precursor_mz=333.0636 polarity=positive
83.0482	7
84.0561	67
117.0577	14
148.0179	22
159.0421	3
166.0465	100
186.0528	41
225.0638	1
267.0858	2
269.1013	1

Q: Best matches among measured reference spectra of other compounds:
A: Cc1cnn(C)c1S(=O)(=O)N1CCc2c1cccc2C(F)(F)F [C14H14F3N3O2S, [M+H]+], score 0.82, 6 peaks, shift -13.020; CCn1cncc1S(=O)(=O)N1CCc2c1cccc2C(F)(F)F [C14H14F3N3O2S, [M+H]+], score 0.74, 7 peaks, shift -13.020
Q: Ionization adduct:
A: [M+H]+
Q: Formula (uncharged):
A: C12H11F3N4O2S
Q: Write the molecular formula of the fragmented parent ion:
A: C12H12F3N4O2S+
Q: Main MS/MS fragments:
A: 186.0528 C9H7F3N+; 166.0465 C9H6F2N+; 159.0421 C8H6F3+; 84.0561 C3H6N3+
Q: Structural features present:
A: aniline nitrogen, sulfonamide, benzene ring, trifluoromethyl
Q: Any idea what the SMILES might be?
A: Cn1nncc1S(=O)(=O)N1CCc2c1cccc2C(F)(F)F
Q: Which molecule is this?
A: 1-[(1-methyl-1H-1,2,3-triazol-5-yl)sulfonyl]-4-(trifluoromethyl)-2,3-dihydro-1H-indole
Q: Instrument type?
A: Bruker timsTOF Pro 2
Q: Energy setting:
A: 40 eV
Q: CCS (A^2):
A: 167.0
